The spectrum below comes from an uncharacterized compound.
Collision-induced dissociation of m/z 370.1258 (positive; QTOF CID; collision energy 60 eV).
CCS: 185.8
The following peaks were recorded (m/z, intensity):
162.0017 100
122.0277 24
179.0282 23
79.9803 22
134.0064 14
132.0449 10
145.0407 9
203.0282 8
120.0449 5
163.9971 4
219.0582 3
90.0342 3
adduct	[M+H]+
neutral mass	369.1181
precursor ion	C16H24N3O3S2+
fragments	219.0582 C11H11N2OS+, 203.0282 C10H7N2OS+, 179.0282 C8H7N2OS+, 162.0017 C8H4NOS+, 145.0407 C8H5N2O+, 122.0277 C3H8NO2S+, 79.9803 H2NO2S+
formula	C16H23N3O3S2
name	3-{[3-(3-methylbutyl)-4-oxo-3,4-dihydroquinazolin-2-yl]sulfanyl}propane-1-sulfonamide
smiles	CC(C)CCn1c(SCCCS(N)(=O)=O)nc2ccccc2c1=O
